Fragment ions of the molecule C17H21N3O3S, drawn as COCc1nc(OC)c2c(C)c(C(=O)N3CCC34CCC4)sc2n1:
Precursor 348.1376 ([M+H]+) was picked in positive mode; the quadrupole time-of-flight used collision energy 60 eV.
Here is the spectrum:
s (>30%): 149.0201, 163.0338 [C8H7N2S+], 177.0128 [C8H5N2OS+], 178.0297, 189.0487 [C10H9N2S+], 219.0595, 220.0335
m (5-30%): 152.0173, 159.0145, 162.0332, 191.0290 [C9H7N2OS+], 192.0362 [C9H8N2OS+]
Collision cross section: 186.7
